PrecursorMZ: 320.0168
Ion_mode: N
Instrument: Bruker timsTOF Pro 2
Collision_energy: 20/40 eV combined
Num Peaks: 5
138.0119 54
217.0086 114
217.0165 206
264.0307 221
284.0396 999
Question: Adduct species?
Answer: [M+Cl]-
Question: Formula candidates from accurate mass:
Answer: C12H10ClF2N3O (-2.3 ppm), C9H10F3NO6 (+4.8 ppm), C8H11F3N3O3P (-5.7 ppm); 39 CHNOPSFCl formulas within 10 ppm
Question: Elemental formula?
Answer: C12H10ClF2N3O
Question: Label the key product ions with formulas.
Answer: 284.0396 C12H9ClF2N3O-; 217.0165 C11H6ClN2O-; 138.0119 C7H5ClN-
Question: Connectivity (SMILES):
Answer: Cc1ccc(C(=O)Nc2cnn(C(F)F)c2)cc1Cl
